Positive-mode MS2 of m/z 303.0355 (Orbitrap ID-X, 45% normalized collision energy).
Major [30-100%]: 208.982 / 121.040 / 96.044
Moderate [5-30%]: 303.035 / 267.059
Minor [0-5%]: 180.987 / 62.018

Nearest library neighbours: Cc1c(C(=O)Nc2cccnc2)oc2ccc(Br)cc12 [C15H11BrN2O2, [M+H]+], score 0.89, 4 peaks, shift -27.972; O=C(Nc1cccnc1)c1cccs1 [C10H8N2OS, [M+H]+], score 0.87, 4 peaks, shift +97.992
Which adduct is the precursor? [M+H]+
Write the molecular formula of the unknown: C15H11ClN2OS
Which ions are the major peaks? 267.059 C15H11N2OS+; 208.982 C10H6ClOS+; 180.987 C9H6ClS+; 121.040 C6H5N2O+
What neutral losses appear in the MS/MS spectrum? ClH (hydrogen chloride) to 267.059
Calc. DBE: 11
Deduced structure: Cc1ccc2c(Cl)c(C(=O)Nc3cccnc3)sc2c1
Best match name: 3-chloro-6-methyl-N-(3-pyridinyl)-1-benzothiophene-2-carboxamide
